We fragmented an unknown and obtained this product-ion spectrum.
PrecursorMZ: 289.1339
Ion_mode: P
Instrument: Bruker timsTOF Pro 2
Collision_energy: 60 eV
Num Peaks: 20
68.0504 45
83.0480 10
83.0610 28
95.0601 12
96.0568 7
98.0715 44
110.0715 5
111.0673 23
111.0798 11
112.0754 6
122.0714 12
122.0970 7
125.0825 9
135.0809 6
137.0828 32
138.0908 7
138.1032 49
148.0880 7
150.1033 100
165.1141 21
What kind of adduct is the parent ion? [M+H]+. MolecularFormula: C11H20N4O3S. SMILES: CCc1nc2n(n1)CCCC2NS(=O)(=O)CCOC.
